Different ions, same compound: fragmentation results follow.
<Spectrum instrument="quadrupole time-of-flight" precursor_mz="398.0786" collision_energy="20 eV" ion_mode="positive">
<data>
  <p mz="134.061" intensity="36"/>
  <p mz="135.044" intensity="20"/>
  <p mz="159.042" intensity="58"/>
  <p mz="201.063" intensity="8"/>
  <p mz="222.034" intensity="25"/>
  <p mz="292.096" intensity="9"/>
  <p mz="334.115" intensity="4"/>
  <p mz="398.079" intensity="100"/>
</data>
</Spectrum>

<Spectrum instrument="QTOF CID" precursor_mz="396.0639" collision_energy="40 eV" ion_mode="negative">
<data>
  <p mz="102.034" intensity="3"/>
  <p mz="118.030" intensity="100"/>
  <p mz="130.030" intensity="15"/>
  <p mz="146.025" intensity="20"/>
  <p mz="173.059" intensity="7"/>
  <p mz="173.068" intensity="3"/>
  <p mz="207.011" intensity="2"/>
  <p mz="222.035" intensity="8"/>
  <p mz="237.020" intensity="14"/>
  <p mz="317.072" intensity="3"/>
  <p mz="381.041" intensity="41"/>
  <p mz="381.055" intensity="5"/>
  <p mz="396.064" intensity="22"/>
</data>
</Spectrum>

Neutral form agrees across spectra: 397.0713 from 398.0786 as [M+H]+; 397.0712 from 396.0639 as [M-H]-.
Anyone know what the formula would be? C17H14F3N3O3S. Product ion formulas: from the [M+H]+ precursor, 159.042 C8H6F3+. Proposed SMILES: COc1ccc(-c2nc(S(=O)(=O)Cc3ccc(C(F)(F)F)cc3)n[nH]2)cc1.
